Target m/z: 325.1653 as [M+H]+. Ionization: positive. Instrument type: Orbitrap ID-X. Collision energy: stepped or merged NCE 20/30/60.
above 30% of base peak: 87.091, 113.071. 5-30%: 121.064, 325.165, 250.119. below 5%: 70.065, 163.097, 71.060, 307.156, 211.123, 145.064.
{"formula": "C18H20N4O2", "smiles": "O=C(Nc1ccccc1)N1CCN(C(=O)Nc2ccccc2)CC1", "name": "1,4-Piperazinedicarboxanilide"}
